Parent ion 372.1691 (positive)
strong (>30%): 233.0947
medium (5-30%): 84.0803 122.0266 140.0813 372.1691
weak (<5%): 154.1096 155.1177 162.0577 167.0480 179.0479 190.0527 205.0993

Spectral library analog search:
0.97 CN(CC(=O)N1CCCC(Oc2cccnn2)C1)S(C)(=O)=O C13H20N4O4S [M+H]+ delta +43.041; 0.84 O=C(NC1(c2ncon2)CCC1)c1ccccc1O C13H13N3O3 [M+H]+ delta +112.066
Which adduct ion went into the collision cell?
[M+H]+
Neutral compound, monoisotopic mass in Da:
371.1627
Elemental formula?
C15H25N5O4S
Annotated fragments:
233.0947 C9H17N2O3S+; 122.0266 C3H8NO2S+; 84.0803 C5H10N+
Neutral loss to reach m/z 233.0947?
C6H9N3O
Do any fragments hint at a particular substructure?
84.0803 = tetrahydropyridinium (piperidine type)
Molecular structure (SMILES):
CN(C)c1nccnc1OC1CCCN(C(=O)CN(C)S(C)(=O)=O)C1
Instrument:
Orbitrap ID-X
Which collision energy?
20% (normalized)
